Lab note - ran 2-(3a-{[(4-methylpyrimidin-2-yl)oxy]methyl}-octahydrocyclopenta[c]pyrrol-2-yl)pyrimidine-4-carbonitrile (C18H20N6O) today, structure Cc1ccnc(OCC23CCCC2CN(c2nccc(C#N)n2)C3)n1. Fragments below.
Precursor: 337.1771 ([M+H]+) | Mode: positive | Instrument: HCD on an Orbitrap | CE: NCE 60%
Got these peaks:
minor | 81.0694 [C6H9+] / 91.0538 [C7H7+] / 93.0694 [C7H9+] / 105.0694 [C8H9+] / 159.0661 [C8H7N4+] / 185.0819 [C10H9N4+]
intermediate | 67.0538 [C5H7+] / 68.0490 / 79.0537 [C6H7+] / 95.0851 [C7H11+] / 107.0850 [C8H11+] / 121.0504 [C5H5N4+] / 227.1290 [C13H15N4+]
dominant | 111.0548 [C5H7N2O+] / 133.0504 [C6H5N4+] / 147.0661 [C7H7N4+]
